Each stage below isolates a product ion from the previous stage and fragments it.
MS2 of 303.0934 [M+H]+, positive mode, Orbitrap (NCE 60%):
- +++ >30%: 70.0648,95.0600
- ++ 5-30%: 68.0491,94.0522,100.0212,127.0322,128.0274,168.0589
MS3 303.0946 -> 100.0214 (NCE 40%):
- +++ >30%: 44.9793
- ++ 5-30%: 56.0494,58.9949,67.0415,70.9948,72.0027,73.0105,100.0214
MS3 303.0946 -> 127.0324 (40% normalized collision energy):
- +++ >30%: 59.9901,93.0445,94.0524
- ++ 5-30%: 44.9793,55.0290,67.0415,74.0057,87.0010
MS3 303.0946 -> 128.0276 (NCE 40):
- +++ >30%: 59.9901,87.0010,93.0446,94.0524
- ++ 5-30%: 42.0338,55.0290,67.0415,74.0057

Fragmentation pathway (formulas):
C11H19N4O2S2+ -(C7H13N3O2S)-> C4H6NS+
C11H19N4O2S2+ -(C6H12N2O2S)-> C5H7N2S+
C11H19N4O2S2+ -(C7H13NO2S)-> C4H6N3S+
formula	C11H18N4O2S2
name	N-methyl-N-[1-(3-methyl-1,2,4-thiadiazol-5-yl)pyrrolidin-3-yl]cyclopropanesulfonamide
smiles	Cc1nsc(N2CCC(N(C)S(=O)(=O)C3CC3)C2)n1
